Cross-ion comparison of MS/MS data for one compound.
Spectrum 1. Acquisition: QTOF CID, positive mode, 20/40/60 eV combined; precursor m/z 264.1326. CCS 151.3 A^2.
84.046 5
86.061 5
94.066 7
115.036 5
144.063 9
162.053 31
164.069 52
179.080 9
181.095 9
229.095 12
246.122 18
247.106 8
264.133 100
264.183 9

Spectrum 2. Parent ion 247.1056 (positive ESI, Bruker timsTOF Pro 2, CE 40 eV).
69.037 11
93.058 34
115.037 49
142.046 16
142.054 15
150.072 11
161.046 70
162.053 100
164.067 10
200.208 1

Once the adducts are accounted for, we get 263.1253 from 264.1326 as [M+H]+, 263.1249 from 247.1056 as [M+H-NH3]+.
1. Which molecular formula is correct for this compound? C11H16F3N3O
2. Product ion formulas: from the [M+H]+ precursor, 246.122 C11H15F3N3+, 229.095 C11H12F3N2+, 179.080 C7H10F3N2+, 164.069 C7H9F3N+, 162.053 C7H7F3N+
3. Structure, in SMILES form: NC1(C(=O)NCC23CNCC2(C(F)(F)F)C3)CC1
